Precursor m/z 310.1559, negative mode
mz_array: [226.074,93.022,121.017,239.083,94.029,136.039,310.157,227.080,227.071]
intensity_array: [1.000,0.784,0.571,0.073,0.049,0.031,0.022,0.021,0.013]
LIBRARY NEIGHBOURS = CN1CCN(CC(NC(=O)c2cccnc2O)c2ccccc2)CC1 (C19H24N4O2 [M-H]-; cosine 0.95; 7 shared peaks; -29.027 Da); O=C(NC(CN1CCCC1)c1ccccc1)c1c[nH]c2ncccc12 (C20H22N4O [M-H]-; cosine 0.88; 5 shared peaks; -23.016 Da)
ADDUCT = [M-H]-
FORMULA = C18H21N3O2
RDBE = 10
SMILES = O=C(NC(CN1CCCC1)c1ccccc1)c1cccnc1O
INSTRUMENT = Bruker timsTOF Pro 2
COLLISION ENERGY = 40 eV
CCS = 263.7
